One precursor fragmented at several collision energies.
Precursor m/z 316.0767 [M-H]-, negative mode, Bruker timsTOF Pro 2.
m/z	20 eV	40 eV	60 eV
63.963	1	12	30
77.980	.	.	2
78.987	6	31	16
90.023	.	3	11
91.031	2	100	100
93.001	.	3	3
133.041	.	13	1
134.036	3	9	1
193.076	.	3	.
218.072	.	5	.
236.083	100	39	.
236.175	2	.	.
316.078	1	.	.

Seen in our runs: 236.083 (C14H10N3O-) tops the low-energy scan, 91.031 (C5H3N2-) tops the high-energy scan.
fragments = 236.083 C14H10N3O-; 133.041 C7H5N2O-; 91.031 C5H3N2-; 90.023 C5H2N2-; 78.987 CH3O2S-; 63.963 O2S-
formula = C15H15N3O3S
smiles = CS(=O)(=O)CC(NC(=O)c1cc(C#N)c[nH]1)c1ccccc1
